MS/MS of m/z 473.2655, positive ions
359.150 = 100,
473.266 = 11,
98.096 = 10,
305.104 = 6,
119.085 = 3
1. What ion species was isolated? [M+H]+
2. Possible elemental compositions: C27H32N6O2 (-1.0 ppm), C29H35F3O2 (-1.5 ppm), C35H33F (+3.4 ppm); 72 CHNOPSFCl formulas within 5 ppm
3. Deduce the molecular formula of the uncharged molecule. C27H32N6O2
4. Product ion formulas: 359.150 C21H19N4O2+; 305.104 C17H13N4O2+; 98.096 C6H12N+
5. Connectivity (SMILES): COc1cc(C(=O)N2CC(N)CCC2C)cc2nc(-c3cc4cccnc4n3CC3CC3)n(C)c12
6. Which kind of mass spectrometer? Orbitrap ID-X
7. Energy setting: NCE 30
